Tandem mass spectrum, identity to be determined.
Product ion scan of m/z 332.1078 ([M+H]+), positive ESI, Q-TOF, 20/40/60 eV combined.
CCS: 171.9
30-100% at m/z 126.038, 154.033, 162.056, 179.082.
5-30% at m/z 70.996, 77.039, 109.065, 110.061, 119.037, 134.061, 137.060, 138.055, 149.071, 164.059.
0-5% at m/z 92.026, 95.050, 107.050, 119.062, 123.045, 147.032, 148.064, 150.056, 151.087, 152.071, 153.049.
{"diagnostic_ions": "77.039 = phenyl", "formula": "C16H17N3O3S", "groups": "methoxy, benzene ring, thiazole", "smiles": "CCc1nc(Cc2nc(COc3ccc(OC)cc3)no2)cs1"}
